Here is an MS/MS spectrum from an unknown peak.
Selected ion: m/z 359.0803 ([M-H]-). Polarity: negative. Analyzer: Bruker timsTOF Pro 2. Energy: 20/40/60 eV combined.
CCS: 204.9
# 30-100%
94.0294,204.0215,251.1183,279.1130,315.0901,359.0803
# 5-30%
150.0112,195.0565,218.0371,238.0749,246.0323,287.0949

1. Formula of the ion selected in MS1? C18H16ClN2O4-
2. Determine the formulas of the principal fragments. 279.1130 C17H15N2O2-, 251.1183 C16H15N2O-, 94.0294 C5H4NO-
3. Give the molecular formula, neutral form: C18H17ClN2O4
4. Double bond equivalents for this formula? 11
5. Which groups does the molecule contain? carboxylic acid; amide; benzene ring; pyridine; aryl chloride
6. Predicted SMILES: CC(C(=O)O)N(C(=O)c1ccc(Oc2ccncc2)c(Cl)c1)C1CC1
